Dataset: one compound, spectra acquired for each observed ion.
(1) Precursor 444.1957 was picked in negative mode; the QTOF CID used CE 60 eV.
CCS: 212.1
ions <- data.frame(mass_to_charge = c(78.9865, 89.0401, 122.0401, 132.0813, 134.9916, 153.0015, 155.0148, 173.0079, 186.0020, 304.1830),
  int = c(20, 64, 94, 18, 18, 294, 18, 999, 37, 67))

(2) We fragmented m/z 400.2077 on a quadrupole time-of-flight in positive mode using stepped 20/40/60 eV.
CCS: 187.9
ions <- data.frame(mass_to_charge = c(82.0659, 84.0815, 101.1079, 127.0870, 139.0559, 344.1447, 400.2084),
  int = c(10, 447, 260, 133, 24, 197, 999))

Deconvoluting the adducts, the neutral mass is 399.1975 from 444.1957 as [M+HCOO]-, 399.2004 from 400.2077 as [M+H]+.
Which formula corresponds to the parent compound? C19H30FN3O3S
Which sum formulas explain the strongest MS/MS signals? from the [M+HCOO]- precursor, 304.1830 C17H23FN3O-; 186.0020 C10H4NOS-; 173.0079 C7H6FO2S-; 153.0015 C7H5O2S-
What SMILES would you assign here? CC(NC(=O)NC1CCN(C(C)(C)C)CC1)c1ccc(S(C)(=O)=O)c(F)c1
